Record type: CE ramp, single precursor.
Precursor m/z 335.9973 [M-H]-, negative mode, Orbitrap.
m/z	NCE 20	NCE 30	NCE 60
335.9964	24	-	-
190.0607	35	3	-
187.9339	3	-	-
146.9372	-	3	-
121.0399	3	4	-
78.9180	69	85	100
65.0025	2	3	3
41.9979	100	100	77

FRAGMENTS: 190.0607 C9H8N3O2-; 41.9979 CNO-
FORMULA: C13H12BrN3O3
SMILES: O=C(NCCNC(=O)c1ccc(Br)o1)c1cccnc1
NAME: N-(2-{[(5-bromofuran-2-yl)carbonyl]amino}ethyl)pyridine-3-carboxamide
